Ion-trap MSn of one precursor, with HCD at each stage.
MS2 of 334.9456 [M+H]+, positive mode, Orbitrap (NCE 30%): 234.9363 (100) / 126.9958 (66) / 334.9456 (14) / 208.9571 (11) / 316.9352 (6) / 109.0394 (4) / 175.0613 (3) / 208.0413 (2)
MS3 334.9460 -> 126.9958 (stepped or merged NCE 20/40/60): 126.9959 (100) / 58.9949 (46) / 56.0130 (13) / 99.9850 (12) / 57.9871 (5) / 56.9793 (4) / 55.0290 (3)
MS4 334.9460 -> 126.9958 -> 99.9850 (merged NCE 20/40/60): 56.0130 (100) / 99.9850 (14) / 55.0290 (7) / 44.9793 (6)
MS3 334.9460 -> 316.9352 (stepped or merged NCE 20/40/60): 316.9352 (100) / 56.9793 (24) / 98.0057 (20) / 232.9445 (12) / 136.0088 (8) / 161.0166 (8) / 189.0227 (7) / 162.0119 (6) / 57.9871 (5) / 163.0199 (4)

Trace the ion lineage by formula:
C8H8IN4OS+ -(C4H5IN2)-> C4H3N2OS+ -(CHN)-> C3H2NOS+
C8H8IN4OS+ -(H2O)-> C8H6IN4S+
formula: C8H7IN4OS
smiles: Cn1ncc(I)c1C(=O)Nc1nccs1
